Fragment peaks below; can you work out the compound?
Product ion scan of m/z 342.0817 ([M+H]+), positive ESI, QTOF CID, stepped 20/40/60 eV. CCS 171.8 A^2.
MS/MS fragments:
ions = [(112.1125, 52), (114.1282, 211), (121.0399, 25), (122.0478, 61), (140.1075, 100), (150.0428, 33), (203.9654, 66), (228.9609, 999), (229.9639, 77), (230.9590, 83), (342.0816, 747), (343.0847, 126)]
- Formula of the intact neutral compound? C14H20BrN3O2
- Assigned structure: Cn1cc(Br)c(NC(=O)N2CCCCCCC2)cc1=O
